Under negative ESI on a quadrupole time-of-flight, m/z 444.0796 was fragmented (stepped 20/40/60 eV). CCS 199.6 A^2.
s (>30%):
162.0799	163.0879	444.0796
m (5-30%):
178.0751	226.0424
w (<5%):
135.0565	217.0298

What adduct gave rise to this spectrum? [M-H]-. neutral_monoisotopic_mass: 445.0863. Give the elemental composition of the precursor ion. C21H19ClN3O4S-. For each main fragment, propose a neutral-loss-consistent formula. 163.0879 C9H11N2O-, 135.0565 C7H7N2O-. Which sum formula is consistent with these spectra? C21H20ClN3O4S. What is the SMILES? O=C(c1cc(S(=O)(=O)Nc2ccc(Oc3ccccc3Cl)cc2)c[nH]1)N1CCCC1. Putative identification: N-[4-(2-chlorophenoxy)phenyl]-5-(pyrrolidine-1-carbonyl)-1H-pyrrole-3-sulfonamide.
